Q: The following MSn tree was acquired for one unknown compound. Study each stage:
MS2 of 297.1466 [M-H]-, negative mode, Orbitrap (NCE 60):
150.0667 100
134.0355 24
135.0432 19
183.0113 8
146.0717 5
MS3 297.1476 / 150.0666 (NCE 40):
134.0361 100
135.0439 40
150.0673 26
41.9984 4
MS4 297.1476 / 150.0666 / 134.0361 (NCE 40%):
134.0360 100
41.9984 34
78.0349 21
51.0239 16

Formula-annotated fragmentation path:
C15H17N6O-, minus C8H9N3 gives C7H8N3O-, minus CH4 gives C6H4N3O-
What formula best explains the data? C15H18N6O
Tentative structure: Cc1nn(C)c2ncc(C(=O)Nc3cc(C(C)C)[nH]n3)cc12
